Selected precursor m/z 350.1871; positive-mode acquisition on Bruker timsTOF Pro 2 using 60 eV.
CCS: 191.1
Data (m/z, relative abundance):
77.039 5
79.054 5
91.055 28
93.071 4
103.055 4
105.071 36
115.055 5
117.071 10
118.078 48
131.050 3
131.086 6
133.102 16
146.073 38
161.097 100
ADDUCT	[M+H]+
PRECURSOR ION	C21H24N3O2+
FORMULA	C21H23N3O2
RDBE	12
GROUPS	amide; nitrile; benzene ring
SMILES	c1(C(C)(C)C)ccc(C(=O)NCC(=O)Nc2ccccc2CC#N)cc1
NAME	2-[(4-tert-butylphenyl)formamido]-N-[2-(cyanomethyl)phenyl]acetamide
